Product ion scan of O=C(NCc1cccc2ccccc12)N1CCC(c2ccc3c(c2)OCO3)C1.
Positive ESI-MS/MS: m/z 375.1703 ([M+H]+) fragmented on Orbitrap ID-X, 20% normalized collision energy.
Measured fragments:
141.0698; 25
149.0233; 14
192.1018; 25
218.0813; 100
247.1078; 7
375.1703; 46
